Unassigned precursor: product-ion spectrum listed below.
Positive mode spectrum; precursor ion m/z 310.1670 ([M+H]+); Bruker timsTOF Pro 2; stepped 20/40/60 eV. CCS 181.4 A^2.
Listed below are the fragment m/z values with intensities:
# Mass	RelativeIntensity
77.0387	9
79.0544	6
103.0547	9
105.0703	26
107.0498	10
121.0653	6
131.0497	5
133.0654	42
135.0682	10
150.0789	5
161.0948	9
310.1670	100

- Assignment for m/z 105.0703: C8H9+
- Characteristic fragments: 77.0387 = phenyl
- What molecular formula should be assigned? C17H19N5O
- rdbe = 11
- What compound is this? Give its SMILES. CCOc1ccc(C2CC2Nc2ccc3nnc(C)n3n2)cc1
